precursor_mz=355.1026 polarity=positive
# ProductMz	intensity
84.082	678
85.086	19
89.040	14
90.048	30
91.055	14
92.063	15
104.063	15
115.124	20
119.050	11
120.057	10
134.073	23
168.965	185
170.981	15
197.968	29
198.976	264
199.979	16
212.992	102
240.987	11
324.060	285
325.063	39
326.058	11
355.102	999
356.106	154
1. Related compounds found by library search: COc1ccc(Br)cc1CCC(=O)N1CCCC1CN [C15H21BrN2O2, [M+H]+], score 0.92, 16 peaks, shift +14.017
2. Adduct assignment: [M+H]+
3. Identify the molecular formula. C16H23BrN2O2
4. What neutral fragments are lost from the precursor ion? CH5N (methylamine) to 324.060
5. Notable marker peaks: 84.082 = tetrahydropyridinium (piperidine type)
6. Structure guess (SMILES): CNC1CCCN(C(=O)CCc2cc(Br)ccc2OC)C1
7. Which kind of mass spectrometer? Bruker timsTOF Pro 2
8. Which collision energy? 20/40/60 eV combined
9. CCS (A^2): 165.9
